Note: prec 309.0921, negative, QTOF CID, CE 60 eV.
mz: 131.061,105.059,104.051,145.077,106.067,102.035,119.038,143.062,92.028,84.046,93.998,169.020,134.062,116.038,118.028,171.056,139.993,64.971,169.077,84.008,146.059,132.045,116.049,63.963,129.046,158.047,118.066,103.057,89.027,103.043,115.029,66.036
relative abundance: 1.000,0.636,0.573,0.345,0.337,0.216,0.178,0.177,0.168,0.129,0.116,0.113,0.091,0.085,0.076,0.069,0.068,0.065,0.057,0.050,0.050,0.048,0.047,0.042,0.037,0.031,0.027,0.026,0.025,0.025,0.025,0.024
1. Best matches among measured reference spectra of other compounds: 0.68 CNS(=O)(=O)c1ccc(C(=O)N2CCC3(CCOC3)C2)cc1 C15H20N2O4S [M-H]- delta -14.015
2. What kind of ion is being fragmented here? [M-H]-
3. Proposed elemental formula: C14H18N2O4S
4. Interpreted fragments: 119.038 C7H5NO-, 106.067 C7H8N-, 105.059 C7H7N-, 104.051 C7H6N-, 102.035 C7H4N-, 93.998 CH4NO2S-, 92.028 C6H4O-, 84.046 C4H6NO-
5. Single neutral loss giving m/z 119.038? C7H12NO3S
6. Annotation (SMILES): CNS(=O)(=O)c1ccc(C(=O)N2CCOCC23CC3)cc1
